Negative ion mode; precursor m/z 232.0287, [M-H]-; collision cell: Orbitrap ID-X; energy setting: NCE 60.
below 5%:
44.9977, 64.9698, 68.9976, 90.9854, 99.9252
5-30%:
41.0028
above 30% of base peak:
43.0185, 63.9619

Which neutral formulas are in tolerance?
C6H5F2N5O3 (-0.3 ppm), C8H11NO5S (+0.8 ppm), C8H9ClFN3O2 (-3.2 ppm), C9H7N5OS (-5.0 ppm); 10 CHNOPSFCl formulas within 5 ppm
Neutral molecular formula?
C8H11NO5S
What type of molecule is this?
Carboxylic acids and derivatives / Amino acids, peptides, and analogues
What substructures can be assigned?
carboxylic acid; lactam; sulfone
Any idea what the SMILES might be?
CC1(C)C(C(=O)O)N2C(=O)CC2S1(=O)=O
Identify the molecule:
Sulbactam
